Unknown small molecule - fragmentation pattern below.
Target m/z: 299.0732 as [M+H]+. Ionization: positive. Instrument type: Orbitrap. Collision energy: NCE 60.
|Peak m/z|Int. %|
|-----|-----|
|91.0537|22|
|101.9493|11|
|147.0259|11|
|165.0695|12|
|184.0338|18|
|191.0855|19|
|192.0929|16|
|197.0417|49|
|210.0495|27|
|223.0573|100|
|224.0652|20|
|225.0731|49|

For [M+H]+ the neutral molecule weighs 299.0732 - 1.0073 = 298.0659.
Note: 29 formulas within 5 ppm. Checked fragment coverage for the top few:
C17H14O3S -1.5 ppm, 97%
C11H15N4O2PS +2.0 ppm, 97%
C10H11FN6O2S +3.7 ppm, 97%
Fragment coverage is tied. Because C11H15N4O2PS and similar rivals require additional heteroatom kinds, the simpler C17H14O3S is chosen (-1.5 ppm; RDBE 11).
Given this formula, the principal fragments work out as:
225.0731 C15H13S+, loss of C2H2O3
224.0652 C15H12S+, loss of C2H3O3
223.0573 C15H11S+, loss of C2H4O3
210.0495 C14H10S+, loss of C3H5O3
197.0417 C13H9S+, loss of C4H6O3
192.0929 C15H12+, loss of C2H3O3S
191.0855 C15H11+, loss of C2H4O3S
184.0338 C12H8S+, loss of C5H7O3
91.0537 C7H7+, loss of C10H8O3S; benzyl/tropylium
Chemotaxonomic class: Organoheterocyclic compounds > Benzothiepins > Dibenzothiepins
Structure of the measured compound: zaltoprofen, C17H14O3S, CC(C(=O)O)c1ccc2c(c1)CC(=O)c1ccccc1S2.
